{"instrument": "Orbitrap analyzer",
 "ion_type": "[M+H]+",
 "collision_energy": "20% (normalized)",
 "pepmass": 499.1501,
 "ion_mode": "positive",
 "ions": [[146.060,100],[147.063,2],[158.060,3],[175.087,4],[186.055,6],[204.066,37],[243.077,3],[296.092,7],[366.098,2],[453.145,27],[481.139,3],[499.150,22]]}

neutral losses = CH2O2 (formic acid (or H2O + CO)) to 453.145
formula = C28H22N2O7
class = Phenylpropanoids and polyketides > Neoflavonoids > Neoflavones
groups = carboxylic acid, amide, phenol, benzene ring, indole
smiles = O=C(COc1ccc2c(-c3ccccc3)cc(=O)oc2c1)NC(Cc1c[nH]c2ccc(O)cc12)C(=O)O
name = EiM07-29406
